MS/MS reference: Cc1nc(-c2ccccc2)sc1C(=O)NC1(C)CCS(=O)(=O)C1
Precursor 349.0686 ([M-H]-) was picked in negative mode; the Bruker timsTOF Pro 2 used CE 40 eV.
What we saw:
174.038	315	C10H8NS-
78.986	375	CH3O2S-
70.996	999	C3H3S-
63.963	237	O2S-
